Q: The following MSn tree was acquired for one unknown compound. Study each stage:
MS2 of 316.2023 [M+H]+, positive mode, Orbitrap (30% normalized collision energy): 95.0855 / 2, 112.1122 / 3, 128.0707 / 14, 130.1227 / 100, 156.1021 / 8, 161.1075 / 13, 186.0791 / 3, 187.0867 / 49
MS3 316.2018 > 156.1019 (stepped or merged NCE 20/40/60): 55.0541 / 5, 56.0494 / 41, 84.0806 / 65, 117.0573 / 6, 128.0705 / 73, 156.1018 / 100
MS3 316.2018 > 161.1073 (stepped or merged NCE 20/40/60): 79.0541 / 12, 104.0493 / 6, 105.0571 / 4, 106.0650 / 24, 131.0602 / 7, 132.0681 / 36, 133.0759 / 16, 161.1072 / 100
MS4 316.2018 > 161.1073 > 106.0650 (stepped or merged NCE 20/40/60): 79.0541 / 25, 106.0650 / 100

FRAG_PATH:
C18H26N3O2+ -(C10H12N2)-> C8H14NO2+
C18H26N3O2+ -(C8H13NO2)-> C10H13N2+ -(C3H5N)-> C7H8N+
Determine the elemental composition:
C18H25N3O2
Which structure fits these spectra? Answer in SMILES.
CCn1cc(NC(=O)N2CCCCC2CCO)c2ccccc21
